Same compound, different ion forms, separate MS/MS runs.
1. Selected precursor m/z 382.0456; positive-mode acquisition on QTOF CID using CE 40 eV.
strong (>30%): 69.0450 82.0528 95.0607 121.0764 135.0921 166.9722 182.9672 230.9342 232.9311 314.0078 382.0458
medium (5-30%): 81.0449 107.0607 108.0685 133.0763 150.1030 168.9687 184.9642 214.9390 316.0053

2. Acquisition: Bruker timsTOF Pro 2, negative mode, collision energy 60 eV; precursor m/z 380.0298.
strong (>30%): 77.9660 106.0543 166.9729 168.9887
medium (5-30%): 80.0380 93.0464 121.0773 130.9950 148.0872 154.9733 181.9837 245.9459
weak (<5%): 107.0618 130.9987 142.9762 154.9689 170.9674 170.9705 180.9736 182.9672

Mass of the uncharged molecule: 381.0383 from 382.0456 as [M+H]+, 381.0371 from 380.0298 as [M-H]-.
Question: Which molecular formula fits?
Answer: C16H16ClN3O2S2
Question: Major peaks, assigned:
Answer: from the [M-H]- precursor, 245.9459 C8H5ClNO2S2-, 168.9887 C8H6ClS-, 166.9729 C8H4ClS-, 106.0543 C6H6N2-, 77.9660 NO2S-
Question: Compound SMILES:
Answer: O=S(=O)(c1csc2ccc(Cl)cc12)N1CCCCC1c1ncc[nH]1
